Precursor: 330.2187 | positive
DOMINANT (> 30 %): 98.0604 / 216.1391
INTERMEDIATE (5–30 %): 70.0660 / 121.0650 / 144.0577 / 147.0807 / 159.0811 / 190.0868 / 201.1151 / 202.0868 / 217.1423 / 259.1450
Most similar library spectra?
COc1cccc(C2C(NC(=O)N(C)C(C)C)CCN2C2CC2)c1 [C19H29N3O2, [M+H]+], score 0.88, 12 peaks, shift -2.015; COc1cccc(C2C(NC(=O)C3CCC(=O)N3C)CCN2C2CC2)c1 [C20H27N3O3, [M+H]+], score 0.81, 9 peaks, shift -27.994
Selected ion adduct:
[M+H]+
Molecular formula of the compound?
C19H27N3O2
Anything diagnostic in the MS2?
70.0660 = pyrrolinium (proline/pyrrolidine immonium)
SMILES:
C(=O)(NC1CCN(C2CC2)C1c1cccc(OC)c1)N(C)CC=C
Instrument:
Bruker timsTOF Pro 2
CE:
40 eV
